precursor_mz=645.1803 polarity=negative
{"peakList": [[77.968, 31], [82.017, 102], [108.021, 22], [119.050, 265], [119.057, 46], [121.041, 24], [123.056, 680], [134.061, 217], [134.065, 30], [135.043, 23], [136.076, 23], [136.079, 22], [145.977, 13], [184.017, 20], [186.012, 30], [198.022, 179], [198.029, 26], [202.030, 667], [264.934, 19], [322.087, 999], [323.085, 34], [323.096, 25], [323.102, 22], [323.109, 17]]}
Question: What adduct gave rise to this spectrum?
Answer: [2M-H]-
Question: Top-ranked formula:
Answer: C14H17N3O4S
Question: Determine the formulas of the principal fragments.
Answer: 198.022 C8H8NO3S-; 134.061 C8H8NO-; 123.056 C6H7N2O-; 119.050 C8H7O-
Question: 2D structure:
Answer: CC(NS(=O)(=O)c1cnn2c1OCCC2)c1cccc(O)c1
Question: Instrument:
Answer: Bruker timsTOF Pro 2
Question: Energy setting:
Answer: 60 eV
Question: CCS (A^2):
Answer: 237.6
